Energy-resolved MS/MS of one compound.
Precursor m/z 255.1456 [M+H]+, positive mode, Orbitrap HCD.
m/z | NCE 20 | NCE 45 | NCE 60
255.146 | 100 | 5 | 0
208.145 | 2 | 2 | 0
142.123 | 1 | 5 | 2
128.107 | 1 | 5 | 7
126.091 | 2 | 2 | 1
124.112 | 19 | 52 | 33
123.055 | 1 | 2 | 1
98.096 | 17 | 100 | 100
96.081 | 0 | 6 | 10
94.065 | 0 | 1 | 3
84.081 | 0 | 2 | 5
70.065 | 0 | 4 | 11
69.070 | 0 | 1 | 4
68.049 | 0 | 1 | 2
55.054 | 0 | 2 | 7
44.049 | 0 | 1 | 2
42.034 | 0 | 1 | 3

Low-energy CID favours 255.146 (C11H19N4O3+), whereas high-energy CID favours 98.096 (C6H12N+).
Fragments	124.112 C8H14N+; 98.096 C6H12N+; 96.081 C6H10N+; 70.065 C4H8N+
Formula	C11H18N4O3
Class	Organic 1,3-dipolar compounds > Allyl-type 1,3-dipolar organic compounds > Organic nitro compounds
Smiles	[O-][N+](=O)c1nccn1CC(O)CN1CCCCC1
Name	Pimonidazole
